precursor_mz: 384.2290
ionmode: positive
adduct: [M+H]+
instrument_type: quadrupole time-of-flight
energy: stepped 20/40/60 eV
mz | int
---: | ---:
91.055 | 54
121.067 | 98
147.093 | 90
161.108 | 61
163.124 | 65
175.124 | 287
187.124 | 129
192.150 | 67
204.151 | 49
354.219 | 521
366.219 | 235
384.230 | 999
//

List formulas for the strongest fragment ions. 366.219 C22H28N3O2+; 354.219 C21H28N3O2+; 187.124 C12H15N2+; 175.124 C11H15N2+; 121.067 C8H9O+. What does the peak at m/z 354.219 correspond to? C21H28N3O2+. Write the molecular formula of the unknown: C22H29N3O3. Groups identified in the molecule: amide, methoxy, benzene ring, imidazole. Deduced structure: CCn1cnc2c1CCN(C(=O)CCc1ccccc1OC)C21CCOCC1.
